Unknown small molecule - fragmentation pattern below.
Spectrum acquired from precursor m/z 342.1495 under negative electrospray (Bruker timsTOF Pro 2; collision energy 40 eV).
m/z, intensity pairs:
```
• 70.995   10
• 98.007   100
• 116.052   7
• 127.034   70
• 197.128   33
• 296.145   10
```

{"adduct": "[M+HCOO]-", "precursor_ion": "C15H24N3O4S-", "neutral_losses": "CH2O2 (formic acid from the adduct) to 296.145", "formula": "C14H23N3O2S", "rdbe": "5", "groups": "urea, thiazole", "name": "3-[(4-methyl-1,3-thiazol-5-yl)methyl]-1-(2,2,5,5-tetramethyloxolan-3-yl)urea", "smiles": "Cc1ncsc1CNC(=O)NC1CC(C)(C)OC1(C)C"}
